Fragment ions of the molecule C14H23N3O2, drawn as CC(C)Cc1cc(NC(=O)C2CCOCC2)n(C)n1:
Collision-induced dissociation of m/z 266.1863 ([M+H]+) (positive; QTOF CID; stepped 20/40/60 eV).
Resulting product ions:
{"m_z": [266.1872,154.1348,98.0716,111.0794,96.0558,110.0713], "I": [1.00,0.63,0.20,0.14,0.08,0.02]}
CCS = 168.5
